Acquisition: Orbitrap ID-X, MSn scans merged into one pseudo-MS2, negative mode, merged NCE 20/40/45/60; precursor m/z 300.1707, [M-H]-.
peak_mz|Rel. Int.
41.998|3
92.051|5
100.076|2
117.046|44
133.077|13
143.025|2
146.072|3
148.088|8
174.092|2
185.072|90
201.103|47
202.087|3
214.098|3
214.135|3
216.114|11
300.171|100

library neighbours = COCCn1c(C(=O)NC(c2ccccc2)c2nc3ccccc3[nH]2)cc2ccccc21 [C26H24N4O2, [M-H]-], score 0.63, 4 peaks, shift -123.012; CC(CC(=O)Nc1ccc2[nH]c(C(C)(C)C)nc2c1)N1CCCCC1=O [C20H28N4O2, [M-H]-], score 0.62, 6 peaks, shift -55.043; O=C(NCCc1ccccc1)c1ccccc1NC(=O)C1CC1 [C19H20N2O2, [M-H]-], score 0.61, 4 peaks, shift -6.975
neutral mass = 301.1790
formula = C17H23N3O2
fragments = 216.114 C12H14N3O-; 214.135 C13H16N3-; 201.103 C12H13N2O-; 185.072 C11H9N2O-; 148.088 C8H10N3-; 133.077 C8H9N2-; 92.051 C6H6N-; 41.998 CNO-
diagnostic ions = 41.998 = cyanate
groups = amide, benzene ring
smiles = c1ccc(C(C)=NNC(=O)CCCC)cc1NC(=O)C1CC1
